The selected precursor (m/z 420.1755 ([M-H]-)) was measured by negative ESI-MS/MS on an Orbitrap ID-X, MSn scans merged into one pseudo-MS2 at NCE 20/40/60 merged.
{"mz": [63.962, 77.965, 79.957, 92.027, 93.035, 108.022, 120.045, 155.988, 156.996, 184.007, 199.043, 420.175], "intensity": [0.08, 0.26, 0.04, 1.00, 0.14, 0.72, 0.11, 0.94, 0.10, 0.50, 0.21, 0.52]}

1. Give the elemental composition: C21H28FN3O3S
2. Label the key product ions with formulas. 199.043 C9H11O3S-, 184.007 C7H6NO3S-, 156.996 C6H5O3S-, 93.035 C6H5O-, 79.957 O3S-, 77.965 NO2S-, 63.962 O2S-
3. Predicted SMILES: CCCOc1ccc(S(=O)(=O)NCCN2CCN(c3ccc(F)cc3)CC2)cc1
